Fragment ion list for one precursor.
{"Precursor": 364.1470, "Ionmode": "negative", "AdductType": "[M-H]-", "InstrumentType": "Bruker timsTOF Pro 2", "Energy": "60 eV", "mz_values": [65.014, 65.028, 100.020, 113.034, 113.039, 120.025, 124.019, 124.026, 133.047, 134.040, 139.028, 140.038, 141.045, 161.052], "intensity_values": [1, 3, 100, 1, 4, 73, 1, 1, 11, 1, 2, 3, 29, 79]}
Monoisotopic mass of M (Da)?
365.1540
Formula, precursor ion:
C21H19FN3O2-
Identify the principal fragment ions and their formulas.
161.052 C9H6FN2-, 141.045 C9H5N2-, 113.039 C9H5-
Q: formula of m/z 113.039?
C9H5-
Going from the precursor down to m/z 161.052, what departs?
C12H13NO2
Proposed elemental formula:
C21H20FN3O2
What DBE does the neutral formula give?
13
Functional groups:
amide, benzene ring, pyrazole, aryl fluoride
What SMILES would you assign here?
O=C(NCC1CCOC1c1ccccc1)c1cc(-c2ccc(F)cc2)[nH]n1
